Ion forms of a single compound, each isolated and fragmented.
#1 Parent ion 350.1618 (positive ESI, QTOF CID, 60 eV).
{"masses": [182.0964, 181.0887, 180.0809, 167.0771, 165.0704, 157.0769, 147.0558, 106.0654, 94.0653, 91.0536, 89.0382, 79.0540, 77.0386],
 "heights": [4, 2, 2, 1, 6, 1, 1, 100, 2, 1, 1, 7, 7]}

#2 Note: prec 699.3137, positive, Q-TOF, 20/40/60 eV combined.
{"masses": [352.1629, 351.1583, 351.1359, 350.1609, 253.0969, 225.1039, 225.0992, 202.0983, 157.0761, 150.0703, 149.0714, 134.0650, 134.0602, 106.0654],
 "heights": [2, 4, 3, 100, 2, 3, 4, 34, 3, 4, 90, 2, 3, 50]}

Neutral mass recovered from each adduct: 349.1545 from 350.1618 as [M+H]+, 349.1532 from 699.3137 as [2M+H]+.
formula: C19H19N5O2
fragments: from the [2M+H]+ precursor, 350.1609 C19H20N5O2+, 202.0983 C11H12N3O+, 149.0714 C8H9N2O+, 134.0602 C8H8NO+, 106.0654 C7H8N+
smiles: NC(=O)Nc1ccc(CNC(=O)C(c2ccccc2)n2cccn2)cc1
name: N-{[4-(carbamoylamino)phenyl]methyl}-2-phenyl-2-(1H-pyrazol-1-yl)acetamide
